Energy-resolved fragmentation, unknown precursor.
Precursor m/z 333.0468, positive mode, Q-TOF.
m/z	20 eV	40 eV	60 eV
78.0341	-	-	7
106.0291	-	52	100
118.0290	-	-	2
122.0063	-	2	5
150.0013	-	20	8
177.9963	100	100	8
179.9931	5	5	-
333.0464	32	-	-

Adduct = [M+H]+
Fragments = 177.9963 C8H4NO2S+, 150.0013 C7H4NOS+
Formula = C16H13ClN2O2S
Smiles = Cc1ccc(N(C)C(=O)c2csc(-c3ccco3)n2)cc1Cl
